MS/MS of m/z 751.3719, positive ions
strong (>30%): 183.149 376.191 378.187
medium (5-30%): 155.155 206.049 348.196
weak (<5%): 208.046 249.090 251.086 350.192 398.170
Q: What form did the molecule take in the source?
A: [2M+H]+
Q: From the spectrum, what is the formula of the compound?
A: C19H26ClN5O
Q: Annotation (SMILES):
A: C1CN(CC(C)C)C(=O)C(C)N1Cc1nnc(-c2ccc(Cl)cc2)n1C
Q: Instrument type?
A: Bruker timsTOF Pro 2
Q: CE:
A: stepped 20/40/60 eV
Q: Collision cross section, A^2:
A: 271.7
